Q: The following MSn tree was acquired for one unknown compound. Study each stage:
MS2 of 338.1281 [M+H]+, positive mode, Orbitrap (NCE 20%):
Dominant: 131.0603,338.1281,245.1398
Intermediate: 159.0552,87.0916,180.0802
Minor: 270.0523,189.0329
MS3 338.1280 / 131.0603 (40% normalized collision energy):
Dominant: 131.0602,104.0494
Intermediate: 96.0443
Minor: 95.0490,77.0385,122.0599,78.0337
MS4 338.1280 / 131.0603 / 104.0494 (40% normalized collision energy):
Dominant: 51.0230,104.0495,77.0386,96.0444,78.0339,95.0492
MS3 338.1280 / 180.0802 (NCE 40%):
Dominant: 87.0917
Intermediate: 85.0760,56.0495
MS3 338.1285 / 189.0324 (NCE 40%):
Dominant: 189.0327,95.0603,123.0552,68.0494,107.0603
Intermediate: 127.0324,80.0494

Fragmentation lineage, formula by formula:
C14H20N5O3S+, minus C6H13N3O3S gives C8H7N2+, minus CHN gives C7H6N+
C14H20N5O3S+, minus C9H6N2O gives C5H14N3O2S+
C14H20N5O3S+, minus C8H11N3 gives C6H9N2O3S+
- Anyone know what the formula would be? C14H19N5O3S
- Which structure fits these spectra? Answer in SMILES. CNS(=O)(=O)N1CCN(C(=O)Cc2c[nH]c3ncccc23)CC1
